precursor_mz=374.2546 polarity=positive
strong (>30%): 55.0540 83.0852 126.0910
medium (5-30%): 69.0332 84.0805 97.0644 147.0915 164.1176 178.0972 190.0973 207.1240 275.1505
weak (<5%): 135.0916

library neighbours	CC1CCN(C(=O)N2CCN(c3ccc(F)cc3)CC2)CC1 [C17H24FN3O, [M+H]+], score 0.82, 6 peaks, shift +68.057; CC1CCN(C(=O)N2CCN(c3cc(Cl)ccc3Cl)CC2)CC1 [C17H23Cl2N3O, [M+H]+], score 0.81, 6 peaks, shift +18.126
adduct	[M+H]+
candidate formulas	C17H35ClF3N3 (+0.4 ppm), C20H31N5O2 (-1.2 ppm), C17H32FN5O3 (-4.3 ppm); 10 CHNOPSFCl formulas within 5 ppm
formula	C20H31N5O2
precursor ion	C20H32N5O2+
fragments	275.1505 C14H19N4O2+, 207.1240 C10H15N4O+, 126.0910 C7H12NO+, 83.0852 C6H11+, 55.0540 C4H7+
rdbe	8
smiles	C1(CNC(=O)C2CC2)CN(C(=O)N2CCC(C)CC2)CC1c1cncn1C
instrument	Orbitrap ID-X
collision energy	45% (normalized)
